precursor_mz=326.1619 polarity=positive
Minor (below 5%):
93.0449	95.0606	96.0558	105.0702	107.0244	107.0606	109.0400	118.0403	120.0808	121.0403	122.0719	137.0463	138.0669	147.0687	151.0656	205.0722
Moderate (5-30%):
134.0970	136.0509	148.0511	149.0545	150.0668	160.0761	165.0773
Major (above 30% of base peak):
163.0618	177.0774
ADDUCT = [M+H]+
CANDIDATE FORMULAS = C11H25Cl2N7 (-0.7 ppm), C17H19N5O2 (+2.3 ppm), C15H24N3O3P (-2.8 ppm), C16H24ClN3O2 (-3.3 ppm); 31 CHNOPSFCl formulas within 10 ppm
FORMULA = C17H19N5O2
FRAGMENTS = 177.0774 C8H9N4O+, 165.0773 C7H9N4O+, 163.0618 C7H7N4O+, 160.0761 C10H10NO+, 148.0511 C7H6N3O+, 136.0509 C6H6N3O+, 134.0970 C9H12N+, 120.0808 C8H10N+
SMILES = C(C(=O)Nc1cccc(C)c1C)N(C)c1ncnc2onc(C)c12
INSTRUMENT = Bruker timsTOF Pro 2
COLLISION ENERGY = 40 eV
CCS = 180.5
